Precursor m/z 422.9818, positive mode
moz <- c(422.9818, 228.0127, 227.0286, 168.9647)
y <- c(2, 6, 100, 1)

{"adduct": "[M+H]+", "formula": "C17H12BrFN2O3S", "fragments": "227.0286 C9H8FN2O2S+", "groups": "amide; sulfonamide; benzene ring; pyridine; aryl fluoride; aryl bromide", "smiles": "O=C(Cc1ccc(Br)cc1)NS(=O)(=O)c1ccc(F)c2ncccc12", "instrument": "Orbitrap ID-X", "collision_energy": "30% (normalized)"}
